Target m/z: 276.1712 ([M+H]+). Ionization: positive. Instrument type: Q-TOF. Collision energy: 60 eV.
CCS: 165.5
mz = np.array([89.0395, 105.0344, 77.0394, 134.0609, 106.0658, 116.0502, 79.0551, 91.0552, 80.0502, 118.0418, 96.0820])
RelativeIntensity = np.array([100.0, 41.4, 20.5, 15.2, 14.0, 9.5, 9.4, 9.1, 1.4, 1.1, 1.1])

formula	C15H21N3O2
name	2-{1-[4-(aminomethyl)benzoyl]piperidin-3-yl}acetamide
smiles	NCc1ccc(C(=O)N2CCCC(CC(N)=O)C2)cc1
